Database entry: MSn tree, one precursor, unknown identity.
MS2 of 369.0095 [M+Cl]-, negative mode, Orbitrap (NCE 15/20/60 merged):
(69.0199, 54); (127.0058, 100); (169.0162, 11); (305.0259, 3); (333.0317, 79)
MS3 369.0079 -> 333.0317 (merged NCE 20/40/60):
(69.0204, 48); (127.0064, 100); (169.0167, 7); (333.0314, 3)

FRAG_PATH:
C13H11Cl2N6OS- -(ClH)-> C13H10ClN6OS-
What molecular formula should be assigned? C13H11ClN6OS
SMILES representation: O=C(CC(c1ccsc1)n1cnnn1)Nc1ccc(Cl)cn1
